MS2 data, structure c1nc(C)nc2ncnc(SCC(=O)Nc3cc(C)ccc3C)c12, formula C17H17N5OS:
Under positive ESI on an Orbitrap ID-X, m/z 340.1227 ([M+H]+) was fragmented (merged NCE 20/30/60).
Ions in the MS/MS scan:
strong (>30%): 266.1400 340.1223
medium (5-30%): 134.0965 152.0276 178.0685 179.0387 193.0542 198.1028 225.1138 230.0750 271.1014 298.1122
